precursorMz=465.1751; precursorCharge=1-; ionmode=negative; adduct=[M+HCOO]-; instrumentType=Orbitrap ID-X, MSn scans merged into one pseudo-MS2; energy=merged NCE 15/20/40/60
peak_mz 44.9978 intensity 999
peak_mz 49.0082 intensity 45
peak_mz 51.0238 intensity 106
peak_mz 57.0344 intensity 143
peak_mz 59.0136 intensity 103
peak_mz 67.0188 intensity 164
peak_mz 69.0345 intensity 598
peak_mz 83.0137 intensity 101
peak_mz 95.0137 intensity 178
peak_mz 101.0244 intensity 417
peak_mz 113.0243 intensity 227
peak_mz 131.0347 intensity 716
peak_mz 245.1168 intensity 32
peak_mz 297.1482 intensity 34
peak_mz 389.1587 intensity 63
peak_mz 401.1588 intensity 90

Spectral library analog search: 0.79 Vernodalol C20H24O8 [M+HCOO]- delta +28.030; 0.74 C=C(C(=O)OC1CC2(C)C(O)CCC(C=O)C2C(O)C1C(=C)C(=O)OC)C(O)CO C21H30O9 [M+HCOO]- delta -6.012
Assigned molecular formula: C22H28O8
Major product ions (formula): 131.0347 C5H7O4-; 69.0345 C4H5O-; 44.9978 CHO2-
Do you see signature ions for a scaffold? 59.0136 = acetate or sugar cross-ring ion
Name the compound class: Lipids and lipid-like molecules / Prenol lipids
NP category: Terpenoids; Sesquiterpenoids
Deduced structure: C=C1C(=O)OC2C=C(C)C(OC(C)=O)CC=C(C)CC(OC(=O)C(=CCO)CO)C12
